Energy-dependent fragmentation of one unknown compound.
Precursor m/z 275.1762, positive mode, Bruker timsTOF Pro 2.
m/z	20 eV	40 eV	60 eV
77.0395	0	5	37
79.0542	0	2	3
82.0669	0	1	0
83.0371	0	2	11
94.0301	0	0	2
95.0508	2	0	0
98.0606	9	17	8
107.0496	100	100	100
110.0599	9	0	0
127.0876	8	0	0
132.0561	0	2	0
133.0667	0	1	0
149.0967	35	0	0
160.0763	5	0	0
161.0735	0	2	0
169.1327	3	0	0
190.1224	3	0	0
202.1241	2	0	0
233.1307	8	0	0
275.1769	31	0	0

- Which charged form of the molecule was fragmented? [M+H]+
- What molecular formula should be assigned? C16H22N2O2
- Translate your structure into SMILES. CCc1ncc(CNCc2ccc(OC(C)C)cc2)o1
- What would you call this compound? [(2-ethyl-1,3-oxazol-5-yl)methyl]({[4-(propan-2-yloxy)phenyl]methyl})amine
